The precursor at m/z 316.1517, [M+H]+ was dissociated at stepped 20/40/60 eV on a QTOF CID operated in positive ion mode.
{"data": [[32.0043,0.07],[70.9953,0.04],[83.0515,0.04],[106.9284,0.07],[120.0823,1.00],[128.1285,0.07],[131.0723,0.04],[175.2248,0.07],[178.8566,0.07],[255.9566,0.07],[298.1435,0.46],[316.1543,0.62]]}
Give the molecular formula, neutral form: C16H20F3NO2. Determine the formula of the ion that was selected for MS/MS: C16H21F3NO2+. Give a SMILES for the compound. c1(NC(=O)C2CCCCC2C(F)(F)F)ccc(CCO)cc1. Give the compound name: N-[4-(2-hydroxyethyl)phenyl]-2-(trifluoromethyl)cyclohexane-1-carboxamide.
